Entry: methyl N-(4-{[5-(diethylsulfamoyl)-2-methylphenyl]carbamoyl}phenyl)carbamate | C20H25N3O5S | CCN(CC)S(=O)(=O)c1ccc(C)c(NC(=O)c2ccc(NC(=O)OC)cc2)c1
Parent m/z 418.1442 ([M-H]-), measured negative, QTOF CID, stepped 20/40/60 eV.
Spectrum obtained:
210.0926 / 0.04;
224.0956 / 0.05;
238.0877 / 0.16;
250.0754 / 0.21;
264.0913 / 0.05;
282.1021 / 0.26;
386.1197 / 0.12;
418.1455 / 1.00
